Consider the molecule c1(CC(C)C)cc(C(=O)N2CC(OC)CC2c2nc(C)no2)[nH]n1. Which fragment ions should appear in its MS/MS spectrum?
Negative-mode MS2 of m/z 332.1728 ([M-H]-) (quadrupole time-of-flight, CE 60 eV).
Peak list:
high (> 30 %):
123.094 [C7H11N2-] 137.072 [C7H9N2O-]
mid (5–30 %):
91.030 [C5H3N2-] 131.049 105.048 [C6H5N2-] 66.036 [C4H4N-] 80.039 [C4H4N2-] 81.047 [C4H5N2-] 65.016 [C3HN2-]
low (≤ 5 %):
109.042 [C5H5N2O-] 105.034 122.047 148.086 [C8H10N3-] 188.121 [C11H14N3-] 106.039 [C5H4N3-] 188.117
